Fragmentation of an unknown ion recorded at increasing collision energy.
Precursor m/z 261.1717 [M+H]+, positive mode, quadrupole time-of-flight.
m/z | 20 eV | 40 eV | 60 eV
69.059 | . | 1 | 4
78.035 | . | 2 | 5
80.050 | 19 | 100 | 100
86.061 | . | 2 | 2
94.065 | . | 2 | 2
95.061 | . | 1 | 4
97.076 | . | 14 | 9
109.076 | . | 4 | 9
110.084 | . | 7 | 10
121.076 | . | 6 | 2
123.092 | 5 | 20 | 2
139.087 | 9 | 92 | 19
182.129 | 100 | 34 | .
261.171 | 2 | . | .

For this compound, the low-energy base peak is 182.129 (C9H16N3O+) and the high-energy base peak is 80.050 (C5H6N+).
FRAGMENTS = 182.129 C9H16N3O+, 139.087 C7H11N2O+, 123.092 C7H11N2+, 97.076 C5H9N2+, 80.050 C5H6N+
FORMULA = C14H20N4O
SMILES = Cc1n[nH]c(C)c1C1COCCN1Cc1cc[nH]c1
NAME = 3-(3,5-dimethyl-1H-pyrazol-4-yl)-4-[(1H-pyrrol-3-yl)methyl]morpholine
